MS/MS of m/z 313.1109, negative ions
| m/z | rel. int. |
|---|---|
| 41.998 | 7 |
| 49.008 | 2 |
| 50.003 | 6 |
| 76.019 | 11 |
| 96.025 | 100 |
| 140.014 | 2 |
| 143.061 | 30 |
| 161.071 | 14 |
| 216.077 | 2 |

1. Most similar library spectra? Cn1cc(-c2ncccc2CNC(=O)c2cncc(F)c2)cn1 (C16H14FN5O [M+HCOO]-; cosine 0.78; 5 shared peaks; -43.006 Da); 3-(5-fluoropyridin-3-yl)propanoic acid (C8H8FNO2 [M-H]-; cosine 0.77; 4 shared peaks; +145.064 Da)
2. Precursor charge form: [M-H]-
3. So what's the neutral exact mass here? 314.1179
4. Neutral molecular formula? C16H15FN4O2
5. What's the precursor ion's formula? C16H14FN4O2-
6. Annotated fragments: 143.061 C9H7N2-; 96.025 C5H3FN-; 76.019 C5H2N-; 50.003 C3N-; 41.998 CNO-
7. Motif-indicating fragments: 41.998 = cyanate
8. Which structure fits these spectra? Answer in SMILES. O=C(NCc1cncc(N2CCCC2=O)c1)c1cncc(F)c1
9. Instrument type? Orbitrap ID-X
10. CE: NCE 60%
